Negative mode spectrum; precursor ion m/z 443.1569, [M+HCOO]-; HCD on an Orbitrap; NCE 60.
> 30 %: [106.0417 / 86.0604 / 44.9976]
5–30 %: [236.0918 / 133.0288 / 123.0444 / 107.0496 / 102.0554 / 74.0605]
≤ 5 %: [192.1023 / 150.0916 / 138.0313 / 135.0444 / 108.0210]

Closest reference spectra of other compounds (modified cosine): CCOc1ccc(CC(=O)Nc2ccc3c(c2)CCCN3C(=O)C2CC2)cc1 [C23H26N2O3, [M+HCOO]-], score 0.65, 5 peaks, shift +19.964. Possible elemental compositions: C20H22N4O5 (-0.8 ppm), C11H24FN8O5P (-1.1 ppm), C15H23ClN8O3 (+1.3 ppm), C13H27FN6O3S2 (+4.2 ppm), C18H27N2O6P (-5.0 ppm); 60 CHNOPSFCl formulas within 5 ppm. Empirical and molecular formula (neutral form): C20H22N4O5. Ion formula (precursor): C21H23N4O7-. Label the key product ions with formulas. 236.0918 C12H14NO4-; 107.0496 C7H7O-; 102.0554 C4H8NO2-; 86.0604 C4H8NO-; 44.9976 CHO2-. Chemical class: Phenylpropanoids and polyketides > Depsides and depsidones. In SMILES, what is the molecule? C(=O)(Cc1ccc(OC(=O)c2ccc(N=C(N)N)cc2)cc1)OCC(=O)N(C)C. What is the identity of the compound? Camostat Mesilate.
